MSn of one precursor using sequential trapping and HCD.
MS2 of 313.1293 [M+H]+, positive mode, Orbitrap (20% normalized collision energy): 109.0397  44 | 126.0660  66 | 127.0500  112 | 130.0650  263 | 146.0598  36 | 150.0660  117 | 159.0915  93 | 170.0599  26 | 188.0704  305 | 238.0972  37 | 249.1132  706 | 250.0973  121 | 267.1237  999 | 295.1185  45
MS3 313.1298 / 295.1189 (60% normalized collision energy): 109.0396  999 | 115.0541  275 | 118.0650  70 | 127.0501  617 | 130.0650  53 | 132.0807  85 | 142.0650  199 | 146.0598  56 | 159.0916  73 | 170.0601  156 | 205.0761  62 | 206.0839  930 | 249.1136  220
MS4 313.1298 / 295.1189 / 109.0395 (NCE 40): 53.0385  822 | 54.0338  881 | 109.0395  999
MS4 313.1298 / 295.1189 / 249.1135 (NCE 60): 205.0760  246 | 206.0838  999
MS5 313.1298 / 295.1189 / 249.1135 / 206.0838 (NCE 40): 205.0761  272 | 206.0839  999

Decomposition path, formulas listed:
C16H17N4O3+, minus H2O gives C16H15N4O2+, minus C11H10N2O gives C5H5N2O+
C16H17N4O3+, minus H2O gives C16H15N4O2+, minus CH2O2 gives C15H13N4+, minus CH3N2 gives C14H10N2+
What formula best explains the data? C16H16N4O3
Please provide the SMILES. Cc1cc(C(=O)NC(Cc2c[nH]c3ccccc23)C(=O)O)n[nH]1
